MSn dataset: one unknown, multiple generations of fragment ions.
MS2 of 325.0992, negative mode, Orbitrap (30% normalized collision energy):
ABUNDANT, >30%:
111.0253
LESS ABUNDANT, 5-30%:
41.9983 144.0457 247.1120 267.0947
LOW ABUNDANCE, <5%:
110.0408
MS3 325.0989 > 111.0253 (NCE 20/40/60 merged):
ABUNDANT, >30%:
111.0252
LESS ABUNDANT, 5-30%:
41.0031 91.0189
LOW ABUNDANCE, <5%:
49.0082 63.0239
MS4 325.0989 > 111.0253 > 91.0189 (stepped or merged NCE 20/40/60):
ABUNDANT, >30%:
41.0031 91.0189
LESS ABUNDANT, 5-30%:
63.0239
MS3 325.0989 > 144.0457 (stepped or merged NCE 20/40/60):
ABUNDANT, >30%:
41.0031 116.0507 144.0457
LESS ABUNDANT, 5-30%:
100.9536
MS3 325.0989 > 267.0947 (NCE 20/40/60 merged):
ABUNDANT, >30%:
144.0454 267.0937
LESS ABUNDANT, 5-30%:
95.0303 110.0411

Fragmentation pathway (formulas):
C18H14FN2O3- -(C12H10N2O2)-> C6H4FO- -(FH)-> C6H3O-
C18H14FN2O3- -(C9H8FNO2)-> C9H6NO-
C18H14FN2O3- -(C2H2O2)-> C16H12FN2O-
Q: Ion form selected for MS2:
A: [M-H]-
Q: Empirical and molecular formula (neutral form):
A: C18H15FN2O3
Q: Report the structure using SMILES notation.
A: O=C(COc1ccc(F)cc1)NCc1ccnc(-c2ccco2)c1
